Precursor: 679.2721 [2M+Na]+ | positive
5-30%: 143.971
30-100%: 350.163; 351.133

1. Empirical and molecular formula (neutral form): C18H20N2O4
2. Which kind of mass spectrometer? Bruker timsTOF Pro 2
3. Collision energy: 20 eV
4. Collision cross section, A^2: 264.3
